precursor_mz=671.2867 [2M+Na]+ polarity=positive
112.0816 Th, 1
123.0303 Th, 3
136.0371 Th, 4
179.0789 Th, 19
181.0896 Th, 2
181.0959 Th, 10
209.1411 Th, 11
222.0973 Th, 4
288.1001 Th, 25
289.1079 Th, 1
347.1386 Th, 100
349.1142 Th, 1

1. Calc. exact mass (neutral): 324.1485
2. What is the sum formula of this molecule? C16H21FN2O4
3. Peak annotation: 181.0959 C7H14N2NaO2+, 179.0789 C7H12N2NaO2+, 136.0371 C5H7NNaO2+
4. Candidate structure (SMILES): c1cc(C)cc(OCC(=O)N2CCCC(O)(CC(N)=O)C2)c1F
5. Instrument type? Bruker timsTOF Pro 2
6. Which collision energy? 60 eV
7. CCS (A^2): 240.4
